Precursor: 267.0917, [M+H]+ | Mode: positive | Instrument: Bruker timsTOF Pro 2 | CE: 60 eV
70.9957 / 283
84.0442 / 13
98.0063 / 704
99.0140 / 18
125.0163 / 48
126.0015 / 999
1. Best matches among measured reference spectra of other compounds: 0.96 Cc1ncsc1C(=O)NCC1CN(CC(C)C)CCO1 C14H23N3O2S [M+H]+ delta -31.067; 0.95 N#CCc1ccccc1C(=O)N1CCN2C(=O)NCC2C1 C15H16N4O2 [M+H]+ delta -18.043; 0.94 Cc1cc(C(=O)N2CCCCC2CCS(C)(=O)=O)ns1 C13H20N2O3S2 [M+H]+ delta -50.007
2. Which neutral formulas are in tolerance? C11H14N4O2S (+2.5 ppm), C9H16FN2O4P (+4.7 ppm), C10H18O6S (+7.6 ppm); 24 CHNOPSFCl formulas within 10 ppm
3. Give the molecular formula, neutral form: C11H14N4O2S
4. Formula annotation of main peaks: 98.0063 C4H4NS+
5. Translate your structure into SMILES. c1(-c2scnc2C)nc(C(C)(C)NC(C)=O)no1
